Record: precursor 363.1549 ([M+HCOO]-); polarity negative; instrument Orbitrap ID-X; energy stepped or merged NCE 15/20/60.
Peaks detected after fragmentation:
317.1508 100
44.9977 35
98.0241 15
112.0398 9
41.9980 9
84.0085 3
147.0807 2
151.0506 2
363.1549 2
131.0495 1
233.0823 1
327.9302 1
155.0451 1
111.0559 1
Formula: C17H22N2O4
Precursor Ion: C18H23N2O6-
Fragments: 112.0398 C5H6NO2-, 98.0241 C4H4NO2-, 41.9980 CNO-
Smiles: CC(O)(CCc1ccccc1)CNC(=O)CN1C(=O)CCC1=O
